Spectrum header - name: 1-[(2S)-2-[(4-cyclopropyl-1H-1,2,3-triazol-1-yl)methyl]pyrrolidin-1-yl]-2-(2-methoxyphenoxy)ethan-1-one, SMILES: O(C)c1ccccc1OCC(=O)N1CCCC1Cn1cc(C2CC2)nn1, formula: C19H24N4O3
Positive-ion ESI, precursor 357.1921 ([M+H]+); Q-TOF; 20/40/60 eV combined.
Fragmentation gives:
strong (>30%): 248.129 125.084
medium (5-30%): 97.089 82.066 83.073 357.193 68.050
weak (<5%): 84.081 137.060 233.105 122.037 216.102
